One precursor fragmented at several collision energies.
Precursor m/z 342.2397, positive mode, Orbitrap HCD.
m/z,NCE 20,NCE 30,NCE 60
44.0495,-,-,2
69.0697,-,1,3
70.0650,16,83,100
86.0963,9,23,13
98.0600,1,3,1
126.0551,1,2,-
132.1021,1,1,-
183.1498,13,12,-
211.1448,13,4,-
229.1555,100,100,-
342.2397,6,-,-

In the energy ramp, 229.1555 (C11H21N2O3+) starts as the base peak and 70.0650 (C4H8N+) ends as it.
So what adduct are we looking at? [M+H]+. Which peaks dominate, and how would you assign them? 229.1555 C11H21N2O3+, 211.1448 C11H19N2O2+, 183.1498 C10H19N2O+, 86.0963 C5H12N+, 70.0650 C4H8N+. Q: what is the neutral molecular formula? C17H31N3O4. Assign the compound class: Carboxylic acids and derivatives / Amino acids, peptides, and analogues. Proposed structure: CCC(C)C(N)C(=O)N1CCCC1C(=O)NC(C(=O)O)C(C)CC. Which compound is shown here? diprotin A. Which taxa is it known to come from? Bacillus cereus.
